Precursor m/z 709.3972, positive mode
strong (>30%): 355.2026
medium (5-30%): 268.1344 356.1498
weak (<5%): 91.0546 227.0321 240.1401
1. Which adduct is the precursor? [2M+H]+
2. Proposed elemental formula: C21H26N2O3
3. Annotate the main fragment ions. 355.2026 C21H27N2O3+, 268.1344 C17H18NO2+, 91.0546 C7H7+
4. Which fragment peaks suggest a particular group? 91.0546 = benzyl/tropylium
5. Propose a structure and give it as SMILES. CCCOc1ccccc1NC(=O)c1ccc(CN2CCOCC2)cc1
6. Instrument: Bruker timsTOF Pro 2
7. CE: 40 eV
8. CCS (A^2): 269.4
